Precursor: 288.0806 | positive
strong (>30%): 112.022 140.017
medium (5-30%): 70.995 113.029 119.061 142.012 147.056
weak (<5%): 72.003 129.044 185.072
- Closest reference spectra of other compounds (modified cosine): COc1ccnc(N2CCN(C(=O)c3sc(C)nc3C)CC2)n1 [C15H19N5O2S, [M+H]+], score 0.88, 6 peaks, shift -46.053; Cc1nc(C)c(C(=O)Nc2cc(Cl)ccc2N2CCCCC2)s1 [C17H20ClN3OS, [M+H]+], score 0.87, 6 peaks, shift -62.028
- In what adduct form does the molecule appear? [M+H]+
- Candidate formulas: C14H13N3O2S (+1.7 ppm), C19H10FNO (-4.6 ppm), C7H16ClFN5O2P (+6.6 ppm), C14H10FN3O3 (+9.4 ppm); 40 CHNOPSFCl formulas within 10 ppm
- Neutral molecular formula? C14H13N3O2S
- Major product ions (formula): 147.056 C8H7N2O+, 140.017 C6H6NOS+, 119.061 C7H7N2+, 113.029 C5H7NS+, 112.022 C5H6NS+
- Loss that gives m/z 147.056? C6H7NOS
- What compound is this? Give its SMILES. C(=O)(c1sc(C)nc1C)N1CC(=O)Nc2ccccc21
- Instrument: Bruker timsTOF Pro 2
- Energy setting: 40 eV
- CCS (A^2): 165.6
